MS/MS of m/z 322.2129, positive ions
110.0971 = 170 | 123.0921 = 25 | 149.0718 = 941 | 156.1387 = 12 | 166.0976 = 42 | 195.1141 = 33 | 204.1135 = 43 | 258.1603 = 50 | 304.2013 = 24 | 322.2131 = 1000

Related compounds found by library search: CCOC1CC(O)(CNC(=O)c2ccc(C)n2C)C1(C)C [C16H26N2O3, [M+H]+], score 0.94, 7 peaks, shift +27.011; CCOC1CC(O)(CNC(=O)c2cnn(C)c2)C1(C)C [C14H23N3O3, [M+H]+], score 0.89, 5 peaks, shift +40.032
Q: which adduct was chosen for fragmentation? [M+H]+
Neutral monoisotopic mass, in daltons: 321.2052
Possible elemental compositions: C17H27N3O3 (+1.2 ppm), C15H29F2N3S (+1.9 ppm), C12H28ClN7O (+3.9 ppm), C11H28N7O2P (+4.4 ppm), C17H30ClF2N (+6.7 ppm); 15 CHNOPSFCl formulas within 10 ppm
Provide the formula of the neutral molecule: C17H27N3O3
Major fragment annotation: 258.1603 C15H20N3O+, 204.1135 C11H14N3O+, 166.0976 C8H12N3O+, 149.0718 C8H9N2O+, 110.0971 C7H12N+
Rings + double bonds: 6
Functional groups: amide; alcohol; pyrazole
Propose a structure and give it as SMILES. CCOC1CC(O)(CNC(=O)c2cnn3c2CCCC3)C1(C)C
Instrument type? Bruker timsTOF Pro 2
Collision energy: 20 eV
Collision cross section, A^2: 262.4
